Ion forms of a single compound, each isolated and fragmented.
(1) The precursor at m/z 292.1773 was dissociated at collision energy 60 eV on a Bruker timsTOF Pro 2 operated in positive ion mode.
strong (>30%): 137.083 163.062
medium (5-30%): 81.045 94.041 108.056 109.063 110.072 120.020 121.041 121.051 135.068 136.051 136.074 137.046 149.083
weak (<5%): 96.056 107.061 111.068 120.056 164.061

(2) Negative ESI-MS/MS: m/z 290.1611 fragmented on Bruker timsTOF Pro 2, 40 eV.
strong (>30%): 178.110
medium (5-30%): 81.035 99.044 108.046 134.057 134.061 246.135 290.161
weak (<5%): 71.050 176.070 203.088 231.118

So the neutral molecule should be 291.1700 from 292.1773 as [M+H]+; 291.1684 from 290.1611 as [M-H]-.
formula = C14H21N5O2
fragments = from the [M+H]+ precursor, 163.062 C7H7N4O+; 149.083 C7H9N4+; 137.083 C6H9N4+; 137.046 C5H5N4O+; 136.051 C6H6N3O+
name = 5-methyl-N-[2-(piperazin-1-yl)pyrimidin-5-yl]oxolane-3-carboxamide
smiles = CC1CC(C(=O)Nc2cnc(N3CCNCC3)nc2)CO1
